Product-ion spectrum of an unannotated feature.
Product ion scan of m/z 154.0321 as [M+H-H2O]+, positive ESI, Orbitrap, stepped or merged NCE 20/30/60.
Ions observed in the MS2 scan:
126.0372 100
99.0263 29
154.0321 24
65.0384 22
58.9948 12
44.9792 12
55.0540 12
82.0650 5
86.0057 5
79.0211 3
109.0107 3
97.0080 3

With [M+H-H2O]+ as the ion type, we get M = 154.0321 + 17.0033 = 171.0354.
Candidate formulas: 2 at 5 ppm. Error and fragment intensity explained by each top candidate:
C7H9NO2S -0.1 ppm, 98%
Scoring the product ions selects C7H9NO2S (mass error -0.1 ppm, RDBE 4).
MS2 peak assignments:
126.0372 C6H8NS+, loss of carbon monoxide (CO)
109.0107 C6H5S+, loss of CH3NO
86.0057 C3H4NS+, loss of C4H4O
Fragmentation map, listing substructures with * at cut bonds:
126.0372 *c1ncsc1C(C)C
86.0057 *c1ncsc1*
Solution: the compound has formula C7H9NO2S and SMILES CC(C)c1scnc1C(=O)O.
